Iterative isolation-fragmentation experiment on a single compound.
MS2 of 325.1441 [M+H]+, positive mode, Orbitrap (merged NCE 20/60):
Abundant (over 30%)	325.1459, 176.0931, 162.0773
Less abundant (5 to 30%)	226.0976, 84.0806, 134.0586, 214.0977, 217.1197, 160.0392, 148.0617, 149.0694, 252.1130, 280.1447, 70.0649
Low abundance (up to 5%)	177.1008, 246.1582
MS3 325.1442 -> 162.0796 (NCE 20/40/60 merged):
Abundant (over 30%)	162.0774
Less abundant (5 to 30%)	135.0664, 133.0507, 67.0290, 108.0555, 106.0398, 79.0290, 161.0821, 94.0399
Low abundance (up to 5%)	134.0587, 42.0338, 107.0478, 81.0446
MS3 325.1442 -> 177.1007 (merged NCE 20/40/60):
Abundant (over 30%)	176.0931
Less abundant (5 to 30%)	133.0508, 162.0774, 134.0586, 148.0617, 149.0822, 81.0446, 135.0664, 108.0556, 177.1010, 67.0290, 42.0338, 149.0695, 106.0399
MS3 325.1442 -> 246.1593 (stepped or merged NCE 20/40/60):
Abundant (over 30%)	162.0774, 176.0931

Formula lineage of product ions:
C13H21N6O2S+ -(C5H10NO2S)-> C8H11N5+
C13H21N6O2S+ -(CH3O2S)-> C12H18N6+
{"formula": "C13H20N6O2S", "smiles": "CN(C1CCN(c2ncnc3ncn(C)c23)CC1)S(C)(=O)=O"}
